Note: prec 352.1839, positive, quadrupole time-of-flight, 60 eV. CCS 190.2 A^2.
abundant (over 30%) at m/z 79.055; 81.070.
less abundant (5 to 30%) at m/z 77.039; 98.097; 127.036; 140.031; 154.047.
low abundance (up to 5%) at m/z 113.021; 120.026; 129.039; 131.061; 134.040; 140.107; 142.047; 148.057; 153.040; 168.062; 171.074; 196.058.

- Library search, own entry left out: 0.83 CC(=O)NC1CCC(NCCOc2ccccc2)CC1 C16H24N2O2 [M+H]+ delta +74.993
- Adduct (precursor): [M+H]+
- What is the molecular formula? C18H23F2N3O2
- Main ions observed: 154.047 C8H6F2N+, 140.107 C8H14NO+, 140.031 C7H4F2N+, 127.036 C7H5F2+, 98.097 C6H12N+, 81.070 C6H9+, 79.055 C6H7+, 77.039 C6H5+
- Which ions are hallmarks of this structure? 77.039 = phenyl
- Structure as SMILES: CC(=O)NC1CCC(NC2CC(=O)N(c3c(F)cccc3F)C2)CC1
